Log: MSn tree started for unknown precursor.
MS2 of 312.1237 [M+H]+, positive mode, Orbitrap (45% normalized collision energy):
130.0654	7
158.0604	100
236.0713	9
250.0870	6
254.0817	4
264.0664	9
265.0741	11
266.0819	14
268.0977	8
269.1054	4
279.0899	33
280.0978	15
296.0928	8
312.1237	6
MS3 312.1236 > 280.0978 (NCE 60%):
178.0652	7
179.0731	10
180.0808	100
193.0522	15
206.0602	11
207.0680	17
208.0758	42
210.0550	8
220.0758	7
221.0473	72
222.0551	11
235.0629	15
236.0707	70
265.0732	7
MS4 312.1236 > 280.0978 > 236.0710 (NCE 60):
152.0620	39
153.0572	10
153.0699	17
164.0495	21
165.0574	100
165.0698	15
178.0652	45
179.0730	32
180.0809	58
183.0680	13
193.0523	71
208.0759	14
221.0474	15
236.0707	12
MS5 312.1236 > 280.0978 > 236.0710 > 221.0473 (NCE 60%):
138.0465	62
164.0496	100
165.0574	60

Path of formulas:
C18H18NO4+ -(CH4O)-> C17H14NO3+ -(C2H4O)-> C15H10NO2+ -(CH3)-> C14H7NO2+
{"formula": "C18H17NO4", "smiles": "O(C)c1cc(OC)cc(OC)c1C=C1C(=O)Nc2ccccc21"}
